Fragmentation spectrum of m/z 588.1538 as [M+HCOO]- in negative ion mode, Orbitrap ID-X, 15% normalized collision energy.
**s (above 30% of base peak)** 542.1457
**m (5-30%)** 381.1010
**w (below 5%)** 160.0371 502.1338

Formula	C26H24F3N5O3S
Precursor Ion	C27H25F3N5O5S-
Fragments	542.1457 C26H23F3N5O3S-
Name	PTUPB
Smiles	NS(=O)(=O)c1ccc(-n2nc(CCCNC(=O)Nc3ccc(C(F)(F)F)cc3)cc2-c2ccccc2)cc1
